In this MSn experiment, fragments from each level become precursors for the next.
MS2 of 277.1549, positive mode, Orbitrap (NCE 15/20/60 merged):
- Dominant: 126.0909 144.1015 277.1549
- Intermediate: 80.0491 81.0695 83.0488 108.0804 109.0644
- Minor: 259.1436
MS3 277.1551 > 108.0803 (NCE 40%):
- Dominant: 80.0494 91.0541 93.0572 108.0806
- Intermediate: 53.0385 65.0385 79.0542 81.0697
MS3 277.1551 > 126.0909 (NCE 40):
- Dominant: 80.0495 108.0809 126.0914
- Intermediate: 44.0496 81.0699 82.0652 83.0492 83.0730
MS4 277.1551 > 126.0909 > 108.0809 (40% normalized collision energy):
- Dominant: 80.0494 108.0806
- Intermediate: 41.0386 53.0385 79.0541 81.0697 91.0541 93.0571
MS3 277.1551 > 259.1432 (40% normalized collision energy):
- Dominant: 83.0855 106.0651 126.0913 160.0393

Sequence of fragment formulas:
C15H21N2O3+ -(C8H11NO3)-> C7H10N+
C15H21N2O3+ -(C8H9NO2)-> C7H12NO+ -(H2O)-> C7H10N+
C15H21N2O3+ -(H2O)-> C15H19N2O2+
Adduct: [M+H]+
Formula: C15H20N2O3
Smiles: C1(CC(=O)O)CCCN(C(=O)Nc2cccc(C)c2)C1
